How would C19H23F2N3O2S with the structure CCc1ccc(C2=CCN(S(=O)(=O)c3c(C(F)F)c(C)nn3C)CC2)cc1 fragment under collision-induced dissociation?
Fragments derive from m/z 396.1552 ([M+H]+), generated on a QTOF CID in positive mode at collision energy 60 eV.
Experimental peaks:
80.038 15
86.041 14
90.016 9
97.077 8 C5H9N2+
105.039 78
126.060 36
127.067 28
131.042 100 C5H5F2N2+
146.066 50
147.074 49 C6H9F2N2+
211.035 9
238.047 12
Ion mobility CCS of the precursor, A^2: 189.5
